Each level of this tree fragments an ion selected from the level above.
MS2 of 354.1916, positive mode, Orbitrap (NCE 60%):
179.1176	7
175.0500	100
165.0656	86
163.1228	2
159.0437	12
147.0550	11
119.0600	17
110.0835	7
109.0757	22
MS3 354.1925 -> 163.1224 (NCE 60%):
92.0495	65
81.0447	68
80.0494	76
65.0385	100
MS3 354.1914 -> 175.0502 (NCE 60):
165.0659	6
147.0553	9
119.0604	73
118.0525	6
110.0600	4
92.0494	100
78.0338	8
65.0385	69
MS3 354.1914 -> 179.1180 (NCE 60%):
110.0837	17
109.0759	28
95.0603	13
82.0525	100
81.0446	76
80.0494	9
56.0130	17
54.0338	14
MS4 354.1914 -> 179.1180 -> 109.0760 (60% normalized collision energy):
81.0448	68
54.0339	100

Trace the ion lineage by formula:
C19H24N5O2+ -(C9H9N3O2)-> C10H15N2+
C19H24N5O2+ -(C10H17N3)-> C9H7N2O2+
Question: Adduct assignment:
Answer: [M+H]+
Question: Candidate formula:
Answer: C19H23N5O2
Question: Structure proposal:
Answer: CCn1cc(C2CCN(C(=O)c3ccc4[nH]c(=O)n(C)c4c3)CC2)cn1
